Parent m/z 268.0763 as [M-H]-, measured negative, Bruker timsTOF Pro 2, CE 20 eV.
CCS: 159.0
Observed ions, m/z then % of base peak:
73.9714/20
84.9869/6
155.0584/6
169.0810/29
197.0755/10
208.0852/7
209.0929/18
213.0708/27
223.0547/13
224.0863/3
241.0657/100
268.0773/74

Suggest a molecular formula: C11H15N3O3S
Which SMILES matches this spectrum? n1sncc1C(=O)N1CCCCC1CCC(=O)O
Which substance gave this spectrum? 3-[1-(1,2,5-thiadiazole-3-carbonyl)piperidin-2-yl]propanoic acid
